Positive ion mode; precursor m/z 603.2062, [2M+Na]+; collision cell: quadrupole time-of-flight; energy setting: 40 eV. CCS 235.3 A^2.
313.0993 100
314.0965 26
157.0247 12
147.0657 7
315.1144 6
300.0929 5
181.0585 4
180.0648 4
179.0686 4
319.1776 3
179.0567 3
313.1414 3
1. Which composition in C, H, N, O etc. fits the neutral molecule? C15H18N2O2S
2. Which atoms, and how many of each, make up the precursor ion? C30H36N4NaO4S2+
